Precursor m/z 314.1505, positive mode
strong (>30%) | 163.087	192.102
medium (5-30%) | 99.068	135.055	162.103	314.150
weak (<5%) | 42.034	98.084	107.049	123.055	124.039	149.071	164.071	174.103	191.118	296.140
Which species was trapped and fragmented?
[M+H]+
Neutral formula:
C17H19N3O3
Neutral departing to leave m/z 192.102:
C6H6N2O
Annotated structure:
O=C(COc1ccccc1)NCCCNC(=O)c1ccccn1
Instrument:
Orbitrap ID-X
Which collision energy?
NCE 30%
